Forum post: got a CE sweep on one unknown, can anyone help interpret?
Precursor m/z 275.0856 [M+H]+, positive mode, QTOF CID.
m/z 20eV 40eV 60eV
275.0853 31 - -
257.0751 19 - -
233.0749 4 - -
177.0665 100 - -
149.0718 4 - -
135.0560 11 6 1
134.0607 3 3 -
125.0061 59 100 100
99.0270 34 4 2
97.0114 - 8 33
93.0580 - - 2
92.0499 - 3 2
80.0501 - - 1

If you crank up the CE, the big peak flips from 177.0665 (C9H9N2O2+) to 125.0061 (C6H5OS+).
fragments: 257.0751 C14H13N2OS+; 177.0665 C9H9N2O2+; 135.0560 C7H7N2O+; 125.0061 C6H5OS+; 99.0270 C5H7S+; 97.0114 C5H5S+
formula: C14H14N2O2S
smiles: c1ccc(NC(=O)c2sccc2C)cc1NC(C)=O
